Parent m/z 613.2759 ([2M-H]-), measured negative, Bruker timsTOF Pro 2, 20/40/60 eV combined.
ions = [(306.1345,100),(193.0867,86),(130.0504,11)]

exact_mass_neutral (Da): 307.1420
Identify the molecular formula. C16H21NO5
Assign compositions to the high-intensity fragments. 306.1345 C16H20NO5-, 130.0504 C5H8NO3-
Assigned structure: COc1ccc(CCCC(=O)N2CCOCC2C(=O)O)cc1
